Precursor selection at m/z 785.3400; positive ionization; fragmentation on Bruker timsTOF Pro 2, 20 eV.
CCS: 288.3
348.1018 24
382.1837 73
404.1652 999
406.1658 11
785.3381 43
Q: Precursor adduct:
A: [2M+Na]+
Q: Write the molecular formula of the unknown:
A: C20H25F2NO4
Q: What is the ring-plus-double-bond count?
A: 8
Q: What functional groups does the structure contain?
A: ester; amide; benzene ring
Q: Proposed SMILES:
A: CC(C)(C)OC(=O)COc1ccc(C(=O)NC2CC3(C2)CC(F)(F)C3)cc1
